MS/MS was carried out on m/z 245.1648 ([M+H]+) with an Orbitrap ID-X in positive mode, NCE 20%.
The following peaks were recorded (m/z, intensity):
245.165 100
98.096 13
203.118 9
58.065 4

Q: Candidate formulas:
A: C15H20N2O (-0.2 ppm), C12H21FN2O2 (-4.8 ppm)
Q: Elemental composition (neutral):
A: C15H20N2O
Q: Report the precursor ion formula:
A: C15H21N2O+
Q: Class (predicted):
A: Alkaloids and derivatives / Lupin alkaloids
Q: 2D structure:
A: C=CCCN1CC2CC(C1)c1cccc(=O)n1C2
Q: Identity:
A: Rhombifoline
